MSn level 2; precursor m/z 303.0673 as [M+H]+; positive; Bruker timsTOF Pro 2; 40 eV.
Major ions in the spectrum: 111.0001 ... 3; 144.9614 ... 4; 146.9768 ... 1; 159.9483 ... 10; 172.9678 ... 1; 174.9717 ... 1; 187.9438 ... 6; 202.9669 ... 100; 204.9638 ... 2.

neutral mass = 302.0589
precursor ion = C13H17Cl2N2O2+
fragments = 202.9669 C8H5Cl2O2+; 187.9438 C7H2Cl2O2+; 159.9483 C6H2Cl2O+; 144.9614 C6H3Cl2+
formula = C13H16Cl2N2O2
rdbe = 6
groups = amide, methoxy, primary amine, benzene ring, piperidine, aryl chloride
smiles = O(C)c1cc(Cl)c(Cl)cc1C(=O)N1CCCC(N)C1
